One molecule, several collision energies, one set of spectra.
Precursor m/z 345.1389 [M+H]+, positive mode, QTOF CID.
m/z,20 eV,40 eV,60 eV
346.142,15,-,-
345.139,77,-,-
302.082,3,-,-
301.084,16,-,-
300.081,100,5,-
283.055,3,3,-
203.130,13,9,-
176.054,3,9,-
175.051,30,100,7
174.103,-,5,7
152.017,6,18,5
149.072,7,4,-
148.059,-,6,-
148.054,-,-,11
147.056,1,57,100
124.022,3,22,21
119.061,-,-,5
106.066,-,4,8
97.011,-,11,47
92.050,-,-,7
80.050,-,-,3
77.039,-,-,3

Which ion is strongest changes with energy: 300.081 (C15H14N3O2S+) at the low end, 147.056 (C8H7N2O+) at the high end.
Q: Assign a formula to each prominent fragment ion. 300.081 C15H14N3O2S+, 175.051 C9H7N2O2+, 152.017 C7H6NOS+, 147.056 C8H7N2O+, 124.022 C6H6NS+
Suggest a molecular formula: C17H20N4O2S
Structure, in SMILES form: CN(C)Cc1ccc(C(N)=O)cc1NC(=O)c1scnc1C1CC1
